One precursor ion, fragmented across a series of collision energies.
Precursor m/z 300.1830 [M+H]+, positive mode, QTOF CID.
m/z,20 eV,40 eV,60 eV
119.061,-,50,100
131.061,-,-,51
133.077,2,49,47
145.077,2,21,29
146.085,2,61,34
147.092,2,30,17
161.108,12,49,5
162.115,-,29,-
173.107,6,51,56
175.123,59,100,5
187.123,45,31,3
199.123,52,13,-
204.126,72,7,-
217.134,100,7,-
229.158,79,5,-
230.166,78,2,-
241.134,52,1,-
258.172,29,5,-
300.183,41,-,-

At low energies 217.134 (C13H17N2O+) dominates the spectrum; 119.061 (C7H7N2+) does so at high energies.
1. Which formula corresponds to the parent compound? C16H21N5O
2. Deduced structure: CC(=O)N1CC(C)CN(Cc2cnnn2C)c2ccccc21
